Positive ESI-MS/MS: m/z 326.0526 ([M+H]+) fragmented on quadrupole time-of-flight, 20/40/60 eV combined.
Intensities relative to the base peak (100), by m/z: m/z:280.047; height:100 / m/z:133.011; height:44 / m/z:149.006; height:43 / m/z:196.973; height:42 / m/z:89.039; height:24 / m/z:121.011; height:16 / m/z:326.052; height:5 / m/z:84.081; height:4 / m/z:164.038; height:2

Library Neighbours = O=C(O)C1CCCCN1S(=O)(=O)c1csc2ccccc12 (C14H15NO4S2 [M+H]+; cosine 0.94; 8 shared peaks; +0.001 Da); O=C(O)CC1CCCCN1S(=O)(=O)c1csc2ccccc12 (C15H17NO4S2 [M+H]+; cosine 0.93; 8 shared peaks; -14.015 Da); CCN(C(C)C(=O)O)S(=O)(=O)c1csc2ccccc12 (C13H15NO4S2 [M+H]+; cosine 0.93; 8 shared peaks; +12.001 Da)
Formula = C14H15NO4S2
Precursor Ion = C14H16NO4S2+
Neutral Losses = CH2O2 (formic acid (or H2O + CO)) to 280.047
Name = rac-(2R,5R)-1-(1-benzothiophene-3-sulfonyl)-5-methylpyrrolidine-2-carboxylic acid
Smiles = CC1CCC(C(=O)O)N1S(=O)(=O)c1csc2ccccc12
